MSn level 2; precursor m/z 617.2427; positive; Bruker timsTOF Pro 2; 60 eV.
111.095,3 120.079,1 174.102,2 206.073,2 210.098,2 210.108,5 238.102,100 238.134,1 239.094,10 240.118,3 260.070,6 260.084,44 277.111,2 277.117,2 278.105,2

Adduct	[2M+Na]+
Neutral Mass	297.1259
Formula	C12H19N5O2S
Smiles	NC(=O)NC(=O)C(C)Sc1nnc(C(C)C)n1C1CC1
Name	(2-{[4-cyclopropyl-5-(propan-2-yl)-4H-1,2,4-triazol-3-yl]sulfanyl}propanoyl)urea
